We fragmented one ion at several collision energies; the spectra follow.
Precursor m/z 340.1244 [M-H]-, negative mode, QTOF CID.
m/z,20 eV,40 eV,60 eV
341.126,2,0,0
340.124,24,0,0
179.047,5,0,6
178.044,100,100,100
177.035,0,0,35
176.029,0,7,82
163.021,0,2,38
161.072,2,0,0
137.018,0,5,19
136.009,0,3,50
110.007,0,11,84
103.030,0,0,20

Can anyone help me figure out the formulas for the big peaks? 178.044 C8H8N3S-, 176.029 C8H6N3S-, 103.030 C6H3N2-
What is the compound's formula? C17H19N5OS
What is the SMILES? Cc1c(C(=O)NC(CC)c2ccccn2)sc2nc(C)nc(N)c12
